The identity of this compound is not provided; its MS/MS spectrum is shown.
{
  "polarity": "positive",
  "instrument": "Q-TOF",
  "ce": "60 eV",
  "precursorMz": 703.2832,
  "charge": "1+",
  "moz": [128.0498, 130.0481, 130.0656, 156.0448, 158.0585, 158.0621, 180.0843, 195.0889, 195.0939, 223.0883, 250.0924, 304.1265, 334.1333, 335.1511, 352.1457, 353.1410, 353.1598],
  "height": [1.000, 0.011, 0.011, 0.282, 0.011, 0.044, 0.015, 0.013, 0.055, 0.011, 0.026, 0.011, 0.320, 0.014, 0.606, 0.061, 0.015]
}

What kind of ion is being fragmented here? [2M+H]+. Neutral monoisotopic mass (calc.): 351.1383. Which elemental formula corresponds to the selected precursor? C40H37F2N6O4+. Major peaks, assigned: 352.1457 C20H19FN3O2+; 156.0448 C10H6NO+; 128.0498 C9H6N+. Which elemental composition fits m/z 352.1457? C20H19FN3O2+. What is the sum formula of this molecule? C20H18FN3O2. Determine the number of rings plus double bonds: 13. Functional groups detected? amide, aniline nitrogen, benzene ring, pyridine, morpholine, aryl fluoride. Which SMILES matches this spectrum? O=C(Nc1cc(F)cc(N2CCOCC2)c1)c1ccc2ccccc2n1. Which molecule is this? N-[3-fluoro-5-(morpholin-4-yl)phenyl]quinoline-2-carboxamide.
